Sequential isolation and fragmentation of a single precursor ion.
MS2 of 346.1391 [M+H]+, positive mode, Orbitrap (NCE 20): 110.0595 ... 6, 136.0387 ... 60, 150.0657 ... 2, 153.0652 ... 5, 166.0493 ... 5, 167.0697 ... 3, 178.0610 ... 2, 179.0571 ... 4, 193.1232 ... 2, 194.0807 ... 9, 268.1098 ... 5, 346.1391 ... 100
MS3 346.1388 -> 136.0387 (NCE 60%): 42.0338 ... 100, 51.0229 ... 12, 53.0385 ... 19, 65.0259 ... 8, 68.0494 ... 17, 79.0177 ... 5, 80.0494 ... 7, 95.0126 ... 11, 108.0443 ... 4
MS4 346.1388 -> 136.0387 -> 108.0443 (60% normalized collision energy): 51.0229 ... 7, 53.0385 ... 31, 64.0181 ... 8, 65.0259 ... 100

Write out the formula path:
C17H20N3O5+ -(C10H14N2O3)-> C7H6NO2+ -(CO)-> C6H6NO+
{"formula": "C17H19N3O5", "smiles": "COc1cc(OC)c(OC)cc1C=NNC(=O)c1ccc(=O)n(C)c1"}
